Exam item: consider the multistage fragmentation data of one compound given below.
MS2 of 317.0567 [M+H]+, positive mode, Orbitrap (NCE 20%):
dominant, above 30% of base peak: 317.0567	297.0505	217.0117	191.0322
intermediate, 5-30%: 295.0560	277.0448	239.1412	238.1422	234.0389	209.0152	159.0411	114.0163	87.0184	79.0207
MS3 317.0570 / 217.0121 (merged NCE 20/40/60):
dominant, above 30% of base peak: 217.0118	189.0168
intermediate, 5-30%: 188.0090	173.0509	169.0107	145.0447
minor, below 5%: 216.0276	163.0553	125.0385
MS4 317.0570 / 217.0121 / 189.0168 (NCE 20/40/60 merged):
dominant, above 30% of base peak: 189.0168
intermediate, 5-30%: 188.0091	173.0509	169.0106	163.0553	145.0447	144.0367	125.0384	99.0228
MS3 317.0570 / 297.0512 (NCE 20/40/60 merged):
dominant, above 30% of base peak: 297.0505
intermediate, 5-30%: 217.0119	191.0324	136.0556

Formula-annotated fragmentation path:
C13H12F3N2O2S+, minus FH gives C13H11F2N2O2S+
1. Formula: C13H11F3N2O2S
2. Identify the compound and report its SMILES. O=c1cc(CSCc2cccc(C(F)(F)F)c2)[nH]c(=O)[nH]1
